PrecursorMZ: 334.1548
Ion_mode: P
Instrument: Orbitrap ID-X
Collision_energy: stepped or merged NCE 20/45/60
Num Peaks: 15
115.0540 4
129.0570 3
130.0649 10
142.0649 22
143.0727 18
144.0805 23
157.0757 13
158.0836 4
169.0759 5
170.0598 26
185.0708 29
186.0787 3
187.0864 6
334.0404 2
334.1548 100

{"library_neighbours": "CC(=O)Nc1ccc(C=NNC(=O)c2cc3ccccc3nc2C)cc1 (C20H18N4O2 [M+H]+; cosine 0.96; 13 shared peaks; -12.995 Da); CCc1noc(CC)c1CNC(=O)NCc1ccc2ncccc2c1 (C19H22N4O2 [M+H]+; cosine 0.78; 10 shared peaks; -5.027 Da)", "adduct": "[M+H]+", "formula": "C20H19N3O2", "fragments": "185.0708 C11H9N2O+; 170.0598 C11H8NO+; 144.0805 C10H10N+", "rdbe": "13", "smiles": "CCOc1ccccc1C=NNC(=O)c1cc2ccccc2nc1C"}
